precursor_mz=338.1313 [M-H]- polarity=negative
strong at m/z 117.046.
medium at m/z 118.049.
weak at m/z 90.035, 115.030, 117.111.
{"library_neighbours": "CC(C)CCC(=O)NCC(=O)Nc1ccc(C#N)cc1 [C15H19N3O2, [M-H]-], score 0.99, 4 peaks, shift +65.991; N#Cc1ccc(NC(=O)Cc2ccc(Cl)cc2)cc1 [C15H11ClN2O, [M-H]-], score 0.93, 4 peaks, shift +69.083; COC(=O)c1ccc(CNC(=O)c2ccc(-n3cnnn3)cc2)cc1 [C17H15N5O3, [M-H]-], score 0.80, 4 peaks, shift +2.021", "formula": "C19H18FN3O2", "precursor_ion": "C19H17FN3O2-", "fragments": "117.046 C7H5N2-, 90.035 C6H4N-", "rdbe": "12", "smiles": "CC(C)(CNC(=O)C(=O)Nc1ccc(C#N)cc1)c1ccc(F)cc1", "name": "N-(4-cyanophenyl)-N'-[2-(4-fluorophenyl)-2-methylpropyl]ethanediamide", "instrument": "Bruker timsTOF Pro 2", "collision_energy": "60 eV", "ccs": "186.8"}
